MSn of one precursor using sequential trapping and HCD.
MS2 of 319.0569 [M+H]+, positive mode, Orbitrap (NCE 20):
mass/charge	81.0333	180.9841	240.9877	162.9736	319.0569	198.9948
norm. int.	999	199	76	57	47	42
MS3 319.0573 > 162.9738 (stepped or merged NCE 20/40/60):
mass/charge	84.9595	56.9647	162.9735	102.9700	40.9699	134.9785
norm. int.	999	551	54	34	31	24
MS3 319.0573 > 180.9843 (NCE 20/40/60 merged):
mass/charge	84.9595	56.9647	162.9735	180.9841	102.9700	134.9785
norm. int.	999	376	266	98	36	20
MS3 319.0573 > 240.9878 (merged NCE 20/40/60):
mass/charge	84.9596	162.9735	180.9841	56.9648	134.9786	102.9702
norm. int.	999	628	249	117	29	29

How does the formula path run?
C15H15N2O2S2+ -(C5H14O2S)-> C10HN2S+
C15H15N2O2S2+ -(C3H10O2)-> C12H5N2S2+
{"formula": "C15H14N2O2S2", "smiles": "CSc1nc2sc3c(c2c(=O)n1Cc1ccco1)CCC3"}
